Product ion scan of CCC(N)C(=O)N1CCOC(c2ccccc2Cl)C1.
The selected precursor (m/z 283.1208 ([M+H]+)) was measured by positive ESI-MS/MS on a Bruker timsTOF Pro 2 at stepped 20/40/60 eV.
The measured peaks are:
Abundant [above 30% of base peak]: [198.0690]
Less abundant [5-30%]: [118.0661,125.0162,130.0661,144.0818,180.0584,283.1224]
Low abundance [below 5%]: [91.0553,103.0553,119.0735,153.0350,154.0426,226.0633]
